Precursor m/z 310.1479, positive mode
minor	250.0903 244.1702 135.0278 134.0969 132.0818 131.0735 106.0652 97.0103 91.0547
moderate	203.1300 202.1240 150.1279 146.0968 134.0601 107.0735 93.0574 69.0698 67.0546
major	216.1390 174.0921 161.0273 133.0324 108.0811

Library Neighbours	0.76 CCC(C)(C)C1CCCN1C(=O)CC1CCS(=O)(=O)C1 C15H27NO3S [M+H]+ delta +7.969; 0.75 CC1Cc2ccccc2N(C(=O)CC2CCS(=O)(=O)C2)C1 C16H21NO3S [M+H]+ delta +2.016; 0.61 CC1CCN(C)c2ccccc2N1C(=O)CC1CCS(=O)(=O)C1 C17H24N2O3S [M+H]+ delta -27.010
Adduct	[M+H]+
Neutral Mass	309.1399
Candidate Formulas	C16H23NO3S (+2.5 ppm), C8H19F4N5O3 (-5.8 ppm), C13H19N5O4 (-10.0 ppm); 25 CHNOPSFCl formulas within 10 ppm
Formula	C16H23NO3S
Fragments	216.1390 C14H18NO+; 174.0921 C11H12NO+; 133.0324 C5H9O2S+
Smiles	Cc1ccc(N(C(=O)CC2CCS(=O)(=O)C2)C(C)C)cc1
Instrument	Bruker timsTOF Pro 2
Collision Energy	40 eV
Ccs	171.0
